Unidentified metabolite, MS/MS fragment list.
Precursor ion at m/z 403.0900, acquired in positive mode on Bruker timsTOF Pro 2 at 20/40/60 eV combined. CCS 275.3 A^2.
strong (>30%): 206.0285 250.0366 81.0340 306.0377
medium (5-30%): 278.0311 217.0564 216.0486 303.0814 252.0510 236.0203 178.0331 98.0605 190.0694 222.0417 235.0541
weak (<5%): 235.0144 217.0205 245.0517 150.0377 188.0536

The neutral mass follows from [M+H]+ as 403.0900 - 1.0073 = 402.0827 Da.
230 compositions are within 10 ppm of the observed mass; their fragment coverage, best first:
C16H18ClF2N4O2P +0.8 ppm, 100%
C16H12F2N8OS +1.1 ppm, 100%
C15H19FN4O4S2 -1.1 ppm, 100%
C12H17F3N4O6S +1.6 ppm, 100%
C18H18N4O3S2 +1.7 ppm, 100%
Fragment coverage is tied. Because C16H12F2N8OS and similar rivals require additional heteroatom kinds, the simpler C18H18N4O3S2 is chosen (+1.7 ppm; RDBE 12).
Assign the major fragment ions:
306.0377 C13H12N3O2S2+, loss of C5H7NO
303.0814 C15H15N2O3S+, loss of C3H4N2S
216.0486 C12H10NOS+, loss of C6H9N3O2S
206.0285 C10H8NO2S+, loss of C8H11N3OS
178.0331 C9H8NOS+, loss of C9H11N3O2S
98.0605 C5H8NO+, loss of C13H11N3O2S2
81.0340 C5H5O+, loss of C13H14N4O2S2
Assign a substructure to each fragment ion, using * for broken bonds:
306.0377 *C(=O)c1c(NC(=O)c2snnc2C)sc2c1CCCC2
303.0814 *C(=O)Nc1sc2c(c1C(=O)NCc1ccco1)CCCC2
206.0285 *C(=O)Nc1sc2c(c1C(*)=O)CCCC2
98.0605 *NCc1ccco1
The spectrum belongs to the C18H18N4O3S2 compound Cc1nnsc1C(=O)Nc1sc2c(c1C(=O)NCc1ccco1)CCCC2.
